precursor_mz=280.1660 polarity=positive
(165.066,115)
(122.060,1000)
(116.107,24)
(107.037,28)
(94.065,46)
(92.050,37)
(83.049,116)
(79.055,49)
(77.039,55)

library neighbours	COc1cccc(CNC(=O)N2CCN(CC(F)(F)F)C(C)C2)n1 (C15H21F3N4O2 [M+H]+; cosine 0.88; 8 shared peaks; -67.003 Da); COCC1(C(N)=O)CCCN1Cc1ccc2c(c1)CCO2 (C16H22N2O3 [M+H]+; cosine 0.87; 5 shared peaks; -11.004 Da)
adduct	[M+H]+
formula	C14H21N3O3
precursor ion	C14H22N3O3+
fragments	165.066 C8H9N2O2+, 122.060 C7H8NO+, 94.065 C6H8N+, 92.050 C6H6N+, 83.049 C5H7O+, 79.055 C6H7+, 77.039 C6H5+
smiles	COc1cccc(CNC(=O)N(C)CC2CCOC2)n1
instrument	Bruker timsTOF Pro 2
collision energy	40 eV
ccs	162.4
